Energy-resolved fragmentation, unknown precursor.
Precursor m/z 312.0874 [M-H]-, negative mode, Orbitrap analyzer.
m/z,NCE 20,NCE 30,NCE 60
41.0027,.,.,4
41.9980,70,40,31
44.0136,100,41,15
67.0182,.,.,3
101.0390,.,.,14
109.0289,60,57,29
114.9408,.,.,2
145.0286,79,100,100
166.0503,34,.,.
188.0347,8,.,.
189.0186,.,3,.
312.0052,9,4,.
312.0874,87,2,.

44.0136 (CH2NO-) rules the low-energy spectrum, and 145.0286 (C9H5O2-) rules the high-energy one.
Question: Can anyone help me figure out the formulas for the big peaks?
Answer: 166.0503 C8H8NO3-, 145.0286 C9H5O2-, 109.0289 C6H5O2-, 101.0390 C8H5-, 44.0136 CH2NO-, 41.9980 CNO-
Question: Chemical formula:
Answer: C17H15NO5
Question: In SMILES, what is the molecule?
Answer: O=C(NCCC(O)c1ccco1)c1cc(=O)c2ccccc2o1
